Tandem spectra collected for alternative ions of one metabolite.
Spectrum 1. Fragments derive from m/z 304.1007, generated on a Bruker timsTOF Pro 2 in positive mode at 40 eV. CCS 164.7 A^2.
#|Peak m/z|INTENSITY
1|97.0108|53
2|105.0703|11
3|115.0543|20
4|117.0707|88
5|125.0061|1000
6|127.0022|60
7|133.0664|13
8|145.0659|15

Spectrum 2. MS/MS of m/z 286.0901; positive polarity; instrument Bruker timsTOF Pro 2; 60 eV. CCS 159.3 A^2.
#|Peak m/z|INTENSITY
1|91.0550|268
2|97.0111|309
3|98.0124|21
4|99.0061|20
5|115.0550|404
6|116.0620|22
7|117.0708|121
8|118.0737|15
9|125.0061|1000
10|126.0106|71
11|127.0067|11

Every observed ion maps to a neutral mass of 303.0934 from 304.1007 as [M+H]+, 303.0934 from 286.0901 as [M+H-H2O]+.
{"formula": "C16H17NO3S", "fragments": "from the [M+H-H2O]+ precursor, 125.0061 C6H5OS+; 117.0708 C9H9+; 115.0550 C9H7+; 97.0111 C5H5S+; 91.0550 C7H7+", "smiles": "N(CC(Cc1ccccc1)C(=O)O)C(=O)c1sccc1C"}
